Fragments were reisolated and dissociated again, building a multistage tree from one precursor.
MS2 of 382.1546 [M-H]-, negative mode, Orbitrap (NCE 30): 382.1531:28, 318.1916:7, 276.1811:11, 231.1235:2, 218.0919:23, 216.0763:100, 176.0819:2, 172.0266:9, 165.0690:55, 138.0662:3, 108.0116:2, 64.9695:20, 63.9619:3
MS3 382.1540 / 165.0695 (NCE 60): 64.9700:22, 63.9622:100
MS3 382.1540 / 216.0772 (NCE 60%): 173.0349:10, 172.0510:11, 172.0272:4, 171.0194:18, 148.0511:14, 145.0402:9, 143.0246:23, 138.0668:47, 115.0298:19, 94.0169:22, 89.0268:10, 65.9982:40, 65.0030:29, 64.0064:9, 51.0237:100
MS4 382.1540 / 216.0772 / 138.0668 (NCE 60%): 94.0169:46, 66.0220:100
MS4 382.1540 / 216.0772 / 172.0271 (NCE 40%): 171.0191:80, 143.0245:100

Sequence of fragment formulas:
C16H24N5O4S-, minus C11H11N3O2 gives C5H13N2O2S-
FORMULA: C16H25N5O4S
SMILES: Cc1oc(-c2[nH]ncc2C(=O)N(C)C)cc1S(=O)(=O)NCCCN(C)C
NAME: 5-(4-{[3-(DIMETHYLAMINO)PROPYL]SULFAMOYL}-5-METHYLFURAN-2-YL)-N,N-DIMETHYL-1H-PYRAZOLE-4-CARBOXAMIDE
